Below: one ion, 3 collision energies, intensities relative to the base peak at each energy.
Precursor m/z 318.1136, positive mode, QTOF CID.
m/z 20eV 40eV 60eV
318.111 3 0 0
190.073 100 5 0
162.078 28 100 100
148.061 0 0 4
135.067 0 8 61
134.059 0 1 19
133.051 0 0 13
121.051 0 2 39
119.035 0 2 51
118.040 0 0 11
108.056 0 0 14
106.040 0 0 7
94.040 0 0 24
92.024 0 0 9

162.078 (C7H8N5+) becomes the base peak at high energy, while 190.073 (C8H8N5O+) holds that role at low energy.
{"adduct": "[M+H]+", "formula": "C13H15N7OS", "smiles": "c12ncnc(N(C)CC(=O)NCc3csc(C)n3)c1[nH]cn2"}
